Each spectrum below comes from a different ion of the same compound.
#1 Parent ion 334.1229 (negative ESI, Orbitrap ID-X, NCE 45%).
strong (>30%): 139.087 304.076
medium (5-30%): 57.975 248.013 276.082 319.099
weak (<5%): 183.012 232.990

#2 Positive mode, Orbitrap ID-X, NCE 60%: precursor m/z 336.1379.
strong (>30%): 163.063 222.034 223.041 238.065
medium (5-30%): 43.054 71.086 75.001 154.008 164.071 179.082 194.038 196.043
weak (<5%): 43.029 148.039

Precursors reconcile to 335.1302 from 334.1229 as [M-H]-; 335.1306 from 336.1379 as [M+H]+.
- Candidate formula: C16H21N3O3S
- Formula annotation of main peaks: from the [M-H]- precursor, 319.099 C15H17N3O3S-, 304.076 C14H14N3O3S-, 276.082 C13H14N3O2S-, 248.013 C10H6N3O3S-
- What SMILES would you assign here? c1(OC)ccc(-c2nnc(NC(=O)C(CC)CC)s2)cc1OC
